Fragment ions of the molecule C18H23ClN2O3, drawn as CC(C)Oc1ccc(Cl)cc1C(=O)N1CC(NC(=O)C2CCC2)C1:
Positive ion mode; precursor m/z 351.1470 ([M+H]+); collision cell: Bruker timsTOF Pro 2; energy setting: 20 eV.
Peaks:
[{138.092, 6},{154.990, 9},{155.119, 13},{156.104, 13},{179.026, 2},{197.037, 16},{227.059, 4},{228.044, 23},{269.106, 5},{270.090, 27},{309.101, 42},{351.148, 100}]
